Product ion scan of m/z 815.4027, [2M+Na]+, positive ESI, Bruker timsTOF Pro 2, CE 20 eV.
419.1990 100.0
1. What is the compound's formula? C21H25FN6O
